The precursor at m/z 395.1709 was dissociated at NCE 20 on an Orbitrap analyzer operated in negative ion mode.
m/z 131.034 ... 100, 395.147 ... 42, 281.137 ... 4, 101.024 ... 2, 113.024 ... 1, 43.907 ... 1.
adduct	[M-H]-
formula	C20H28O8
precursor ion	C20H27O8-
